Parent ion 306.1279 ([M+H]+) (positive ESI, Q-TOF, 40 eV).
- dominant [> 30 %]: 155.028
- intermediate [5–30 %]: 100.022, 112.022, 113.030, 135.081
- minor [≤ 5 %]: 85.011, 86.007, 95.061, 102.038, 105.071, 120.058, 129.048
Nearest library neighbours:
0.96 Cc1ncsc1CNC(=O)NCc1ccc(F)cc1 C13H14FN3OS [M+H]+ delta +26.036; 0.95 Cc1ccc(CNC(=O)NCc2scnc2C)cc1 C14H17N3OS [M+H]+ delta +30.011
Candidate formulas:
C10H22F3N3S2 (-0.3 ppm), C8H19N9S2 (+0.5 ppm), C15H16F5N (+1.1 ppm), C15H19N3O2S (+2.7 ppm), C7H18ClF2N7O2 (+9.1 ppm); 40 CHNOPSFCl formulas within 10 ppm
Molecular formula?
C15H19N3O2S
Which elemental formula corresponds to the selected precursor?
C15H20N3O2S+
Fragment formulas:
155.028 C6H7N2OS+; 135.081 C9H11O+; 113.030 C5H7NS+; 112.022 C5H6NS+; 100.022 C4H6NS+
What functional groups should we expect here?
methoxy, urea, benzene ring, thiazole
Library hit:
1-[2-(4-methoxyphenyl)ethyl]-3-[(4-methyl-1,3-thiazol-5-yl)methyl]urea
SMILES:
COc1ccc(CCNC(=O)NCc2scnc2C)cc1
